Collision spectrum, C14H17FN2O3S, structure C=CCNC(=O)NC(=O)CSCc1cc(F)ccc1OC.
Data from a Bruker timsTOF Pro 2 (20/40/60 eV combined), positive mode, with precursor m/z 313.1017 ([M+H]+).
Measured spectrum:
83.030, 12
109.046, 75
111.061, 6
139.056, 100
